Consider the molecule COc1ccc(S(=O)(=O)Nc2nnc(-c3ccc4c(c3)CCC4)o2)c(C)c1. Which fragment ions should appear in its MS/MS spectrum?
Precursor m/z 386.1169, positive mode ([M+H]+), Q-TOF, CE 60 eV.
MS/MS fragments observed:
strong (>30%): 77.038 [C6H5+] 91.054 [C7H7+] 121.065 [C8H9O+]
medium (5-30%): 65.039 78.046 [C6H6+] 106.042 109.065 [C7H9O+] 137.060
weak (<5%): 105.034 [C7H5O+] 117.069 [C9H9+]
